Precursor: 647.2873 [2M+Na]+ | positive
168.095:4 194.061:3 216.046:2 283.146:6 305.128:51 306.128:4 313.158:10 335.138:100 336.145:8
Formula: C15H21FN2O4
So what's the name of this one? 1-[2-(6-fluoro-2,4-dihydro-1,3-benzodioxin-8-yl)ethyl]-3-(3-hydroxy-2-methylpropyl)urea
SMILES: CC(CO)CNC(=O)NCCc1cc(F)cc2c1OCOC2
Which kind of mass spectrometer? Bruker timsTOF Pro 2
Energy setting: 20/40/60 eV combined
CCS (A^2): 236.7
